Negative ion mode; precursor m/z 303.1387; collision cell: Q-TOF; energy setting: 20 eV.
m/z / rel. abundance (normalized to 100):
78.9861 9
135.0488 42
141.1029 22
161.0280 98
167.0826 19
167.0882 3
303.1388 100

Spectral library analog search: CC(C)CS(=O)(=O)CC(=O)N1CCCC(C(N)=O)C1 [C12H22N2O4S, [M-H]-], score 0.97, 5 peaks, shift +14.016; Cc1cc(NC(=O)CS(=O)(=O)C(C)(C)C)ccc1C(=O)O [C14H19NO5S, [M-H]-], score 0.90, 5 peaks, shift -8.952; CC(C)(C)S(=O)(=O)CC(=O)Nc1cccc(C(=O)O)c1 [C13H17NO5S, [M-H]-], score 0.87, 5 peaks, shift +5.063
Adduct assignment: [M-H]-
Candidate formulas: C13H24N2O4S (+1.0 ppm), C14H20N6S (-3.4 ppm), C11H23F3N2O2S (+9.0 ppm); 30 CHNOPSFCl formulas within 10 ppm
From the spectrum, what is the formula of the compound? C13H24N2O4S
Major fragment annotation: 167.0826 C8H11N2O2-; 161.0280 C6H9O3S-; 141.1029 C7H13N2O-; 135.0488 C5H11O2S-; 78.9861 CH3O2S-
Known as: 6-methyl-1-[2-(2-methylpropanesulfonyl)acetyl]piperidine-3-carboxamide
What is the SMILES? CC(C)CS(=O)(=O)CC(=O)N1CC(C(N)=O)CCC1C
